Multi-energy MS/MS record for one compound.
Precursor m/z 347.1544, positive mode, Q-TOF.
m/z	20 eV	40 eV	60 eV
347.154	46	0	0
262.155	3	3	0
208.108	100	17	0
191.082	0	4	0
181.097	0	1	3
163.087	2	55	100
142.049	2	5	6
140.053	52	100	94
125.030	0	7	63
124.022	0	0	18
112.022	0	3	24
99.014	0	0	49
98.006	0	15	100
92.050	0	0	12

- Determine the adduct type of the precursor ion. [M+H]+
- Which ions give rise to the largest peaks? 208.108 C10H14N3O2+; 163.087 C9H11N2O+; 140.053 C7H10NS+; 125.030 C6H7NS+; 124.022 C6H6NS+; 112.022 C5H6NS+
- Formula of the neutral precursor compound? C17H22N4O2S
- Compound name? 4-(morpholin-4-yl)-N-[2-(1,3-thiazol-2-yl)butan-2-yl]pyridine-2-carboxamide
- Please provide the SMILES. CCC(C)(NC(=O)c1cc(N2CCOCC2)ccn1)c1nccs1
